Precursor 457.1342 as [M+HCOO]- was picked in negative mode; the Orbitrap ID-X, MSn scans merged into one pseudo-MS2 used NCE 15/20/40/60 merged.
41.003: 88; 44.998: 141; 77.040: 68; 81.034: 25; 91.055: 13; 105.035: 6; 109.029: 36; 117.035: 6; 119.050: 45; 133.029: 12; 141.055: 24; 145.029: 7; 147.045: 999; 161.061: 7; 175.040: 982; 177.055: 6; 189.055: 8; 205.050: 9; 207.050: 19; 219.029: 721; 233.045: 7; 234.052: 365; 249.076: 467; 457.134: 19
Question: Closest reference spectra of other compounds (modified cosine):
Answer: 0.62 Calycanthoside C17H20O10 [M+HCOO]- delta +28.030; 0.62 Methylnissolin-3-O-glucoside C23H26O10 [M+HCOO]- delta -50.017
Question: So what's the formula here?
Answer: C19H24O10
Question: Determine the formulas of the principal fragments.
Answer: 249.076 C13H13O5-; 234.052 C12H10O5-; 109.029 C6H5O2-; 44.998 CHO2-; 41.003 C2HO-
Question: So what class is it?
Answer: Coumarins and derivatives / Coumarin glycosides
Question: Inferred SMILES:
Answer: O(C)c1c(C)c(=O)oc2c(OC3OC(CO)C(O)C(O)C3O)c(OC)cc(C)c12
